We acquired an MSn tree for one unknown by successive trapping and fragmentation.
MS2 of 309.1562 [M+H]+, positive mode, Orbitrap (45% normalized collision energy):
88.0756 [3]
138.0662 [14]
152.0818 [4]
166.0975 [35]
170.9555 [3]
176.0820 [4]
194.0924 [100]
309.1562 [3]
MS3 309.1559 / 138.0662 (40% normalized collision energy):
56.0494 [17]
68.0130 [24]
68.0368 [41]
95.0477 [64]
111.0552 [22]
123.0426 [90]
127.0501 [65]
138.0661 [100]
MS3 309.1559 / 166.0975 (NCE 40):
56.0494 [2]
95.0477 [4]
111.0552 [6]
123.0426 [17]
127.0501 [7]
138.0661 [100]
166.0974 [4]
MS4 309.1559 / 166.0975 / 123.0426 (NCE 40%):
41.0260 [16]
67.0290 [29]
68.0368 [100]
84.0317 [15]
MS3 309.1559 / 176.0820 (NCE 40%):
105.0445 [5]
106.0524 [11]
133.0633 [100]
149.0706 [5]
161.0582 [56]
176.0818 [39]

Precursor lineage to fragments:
C14H21N4O4+, minus C8H13NO3 gives C6H8N3O+
C14H21N4O4+, minus C6H9NO3 gives C8H12N3O+, minus C3H7 gives C5H5N3O+
C14H21N4O4+, minus C5H11NO3 gives C9H10N3O+
Molecular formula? C14H20N4O4. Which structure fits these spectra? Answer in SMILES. O=C(C1CN(c2ncc(OC)cn2)CCO1)N1CCOCC1.
